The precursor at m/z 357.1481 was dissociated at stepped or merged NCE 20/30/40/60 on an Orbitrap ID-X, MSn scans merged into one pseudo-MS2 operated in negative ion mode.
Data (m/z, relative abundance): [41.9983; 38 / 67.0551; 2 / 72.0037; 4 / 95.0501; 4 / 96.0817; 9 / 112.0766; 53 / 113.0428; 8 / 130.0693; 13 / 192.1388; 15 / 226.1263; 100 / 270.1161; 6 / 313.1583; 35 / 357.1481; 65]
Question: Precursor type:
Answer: [M-H]-
Question: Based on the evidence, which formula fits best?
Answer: C16H26N2O5S
Question: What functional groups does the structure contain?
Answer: carboxylic acid, amide, primary amine, thioether
Question: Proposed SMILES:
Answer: CC1(C)CC1C(=O)NC(=CCCCCSCC(N)C(=O)O)C(=O)O
Question: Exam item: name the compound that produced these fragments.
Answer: Cilastatin
